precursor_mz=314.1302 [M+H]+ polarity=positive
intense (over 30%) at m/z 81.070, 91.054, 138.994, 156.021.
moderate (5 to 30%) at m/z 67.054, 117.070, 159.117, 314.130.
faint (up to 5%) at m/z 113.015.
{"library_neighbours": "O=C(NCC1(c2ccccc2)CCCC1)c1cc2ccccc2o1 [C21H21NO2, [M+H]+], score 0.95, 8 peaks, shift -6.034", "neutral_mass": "313.1233", "formula": "C19H20ClNO", "fragments": "156.021 C7H7ClNO+, 138.994 C7H4ClO+, 91.054 C7H7+", "smiles": "O=C(NCC1(c2ccccc2)CCCC1)c1ccc(Cl)cc1", "instrument": "Orbitrap ID-X", "collision_energy": "NCE 30%"}
